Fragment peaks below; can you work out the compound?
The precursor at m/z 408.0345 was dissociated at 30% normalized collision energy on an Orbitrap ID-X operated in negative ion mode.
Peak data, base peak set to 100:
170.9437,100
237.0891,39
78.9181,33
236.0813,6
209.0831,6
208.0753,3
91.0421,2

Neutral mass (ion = [M-H]-): 408.0345 + 1.0073 = 409.0418 Da.
The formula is C20H16BrN3O2 (-2.0 ppm, RDBE 14).
Diagnostic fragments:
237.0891 C14H11N3O-, loss of C6H4BrO
236.0813 C14H10N3O-, loss of C6H5BrO
209.0831 C14H11NO-, loss of C6H4BrN2O
208.0753 C14H10NO-, loss of C6H5BrN2O
78.9181 Br-, loss of C20H15N3O2; bromide
These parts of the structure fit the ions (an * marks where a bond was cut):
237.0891 *Cc1ccc(C(=O)NN=Cc2ccncc2)cc1
236.0813 *Cc1ccc(C(=O)NN=Cc2ccncc2)cc1
Output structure O=C(NN=Cc1ccncc1)c1ccc(COc2ccccc2Br)cc1, formula C20H16BrN3O2.
